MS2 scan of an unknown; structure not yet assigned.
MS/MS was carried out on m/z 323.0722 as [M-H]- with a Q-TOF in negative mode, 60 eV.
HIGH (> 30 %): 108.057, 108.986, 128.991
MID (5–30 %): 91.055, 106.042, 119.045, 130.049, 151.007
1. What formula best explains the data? C14H14ClFN4O2
2. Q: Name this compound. 4-chloro-2-fluoro-N-{[(2R,5S)-5-(1H-1,2,4-triazol-5-yl)oxolan-2-yl]methyl}benzamide
3. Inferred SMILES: O=C(NCC1CCC(c2ncn[nH]2)O1)c1ccc(Cl)cc1F
